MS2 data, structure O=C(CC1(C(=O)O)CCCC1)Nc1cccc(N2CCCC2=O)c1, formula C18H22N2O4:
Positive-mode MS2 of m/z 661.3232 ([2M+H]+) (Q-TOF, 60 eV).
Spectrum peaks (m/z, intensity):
109.0655 = 27, 127.0756 = 61, 177.1029 = 999, 203.0818 = 352, 219.1130 = 32, 243.1479 = 80, 285.1603 = 854, 313.1564 = 106
Collision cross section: 247.1
